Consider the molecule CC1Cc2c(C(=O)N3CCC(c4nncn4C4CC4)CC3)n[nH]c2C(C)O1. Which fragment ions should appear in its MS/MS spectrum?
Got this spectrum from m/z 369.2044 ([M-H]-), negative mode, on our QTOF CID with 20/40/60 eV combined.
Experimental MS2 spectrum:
30-100%: 325.1768, 369.2052
5-30%: 107.0609, 285.1490
0-5%: 151.0963
Collision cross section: 205.2
